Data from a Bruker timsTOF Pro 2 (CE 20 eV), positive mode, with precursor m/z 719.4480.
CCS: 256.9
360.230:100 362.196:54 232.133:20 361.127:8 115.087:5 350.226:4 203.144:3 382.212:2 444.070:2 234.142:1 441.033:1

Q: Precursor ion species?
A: [2M+H]+
Q: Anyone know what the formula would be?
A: C20H29N3O3
Q: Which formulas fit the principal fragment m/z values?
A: 360.230 C20H30N3O3+; 232.133 C14H18NO2+; 115.087 C5H11N2O+
Q: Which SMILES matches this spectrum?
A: COc1ccc(C2(CNC(=O)NC3CC(=O)N(C)C3)CCCCC2)cc1
